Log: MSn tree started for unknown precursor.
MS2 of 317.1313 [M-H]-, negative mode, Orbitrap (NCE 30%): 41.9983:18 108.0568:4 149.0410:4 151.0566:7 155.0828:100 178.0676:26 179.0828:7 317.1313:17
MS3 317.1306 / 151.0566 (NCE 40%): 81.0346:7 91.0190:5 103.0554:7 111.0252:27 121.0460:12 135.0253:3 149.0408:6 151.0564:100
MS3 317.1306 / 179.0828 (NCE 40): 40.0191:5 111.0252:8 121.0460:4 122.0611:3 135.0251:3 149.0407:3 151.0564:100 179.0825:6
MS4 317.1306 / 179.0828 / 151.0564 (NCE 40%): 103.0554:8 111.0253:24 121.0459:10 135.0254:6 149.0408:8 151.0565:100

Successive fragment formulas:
C17H18FN2O3-, minus C8H10N2O2 gives C9H8FO-
Question: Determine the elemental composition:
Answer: C17H19FN2O3
Question: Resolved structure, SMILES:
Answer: Cc1c(CNC(=O)C2CCN(C)C(=O)C2)oc2ccc(F)cc12
